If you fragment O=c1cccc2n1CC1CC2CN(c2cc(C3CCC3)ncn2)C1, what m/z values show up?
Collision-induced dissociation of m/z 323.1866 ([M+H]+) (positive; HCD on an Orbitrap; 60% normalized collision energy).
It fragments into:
119.0601 (9), 131.0599 (22), 132.0678 (15), 136.0867 (7), 145.0757 (4), 148.0867 (72), 160.0755 (53), 172.0994 (5), 176.1181 (10), 187.1229 (45), 295.1553 (100), 323.1861 (8)
